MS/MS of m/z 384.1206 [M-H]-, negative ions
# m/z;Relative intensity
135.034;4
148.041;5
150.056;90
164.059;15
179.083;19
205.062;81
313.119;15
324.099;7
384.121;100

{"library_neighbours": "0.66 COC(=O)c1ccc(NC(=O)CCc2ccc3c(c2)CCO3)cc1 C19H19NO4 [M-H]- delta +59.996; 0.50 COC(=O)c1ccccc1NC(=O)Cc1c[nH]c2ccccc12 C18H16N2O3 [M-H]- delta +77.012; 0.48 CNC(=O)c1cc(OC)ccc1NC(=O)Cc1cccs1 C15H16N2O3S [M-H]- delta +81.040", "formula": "C19H19N3O6", "fragments": "324.099 C17H14N3O4-, 313.119 C17H17N2O4-, 205.062 C10H9N2O3-, 179.083 C9H11N2O2-, 164.059 C8H8N2O2-, 150.056 C8H8NO2-, 148.041 C8H6NO2-, 135.034 C7H5NO2-", "smiles": "CNC(=O)c1ccc(OC)c(NC(=O)C(=O)Nc2ccc(C(=O)OC)cc2)c1", "instrument": "Bruker timsTOF Pro 2", "collision_energy": "20 eV", "ccs": "202.5"}
